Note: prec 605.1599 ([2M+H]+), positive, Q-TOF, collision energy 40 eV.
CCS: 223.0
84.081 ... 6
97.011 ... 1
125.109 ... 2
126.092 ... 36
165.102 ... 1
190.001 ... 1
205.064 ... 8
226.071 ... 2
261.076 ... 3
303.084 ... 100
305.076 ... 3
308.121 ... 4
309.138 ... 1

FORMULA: C12H18N2O3S2
FRAGMENTS: 126.092 C7H12NO+, 84.081 C5H10N+
SMILES: CC(=O)N1CCC(NS(=O)(=O)c2ccc(C)s2)CC1
